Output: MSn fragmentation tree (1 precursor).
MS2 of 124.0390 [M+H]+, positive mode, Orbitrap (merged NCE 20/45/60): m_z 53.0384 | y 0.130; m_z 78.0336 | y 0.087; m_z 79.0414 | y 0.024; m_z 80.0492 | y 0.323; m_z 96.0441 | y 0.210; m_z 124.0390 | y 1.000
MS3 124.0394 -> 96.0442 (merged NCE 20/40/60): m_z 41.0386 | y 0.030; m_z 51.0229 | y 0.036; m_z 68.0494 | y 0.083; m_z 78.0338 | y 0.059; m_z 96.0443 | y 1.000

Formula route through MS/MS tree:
C6H6NO2+ -(CO)-> C5H6NO+
Q: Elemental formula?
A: C6H5NO2
Q: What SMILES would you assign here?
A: C(=O)(O)c1cccnc1
Q: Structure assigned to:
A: nicotinic acid
